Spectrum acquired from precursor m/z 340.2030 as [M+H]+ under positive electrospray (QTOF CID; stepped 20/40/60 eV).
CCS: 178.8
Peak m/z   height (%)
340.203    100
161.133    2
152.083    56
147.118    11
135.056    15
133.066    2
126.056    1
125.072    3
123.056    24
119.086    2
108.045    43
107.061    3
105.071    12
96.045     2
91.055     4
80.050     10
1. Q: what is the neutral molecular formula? C20H25N3O2
2. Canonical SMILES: CC(C)Cc1ccc(CCC(=O)N2CCc3nc[nH]c(=O)c3C2)cc1
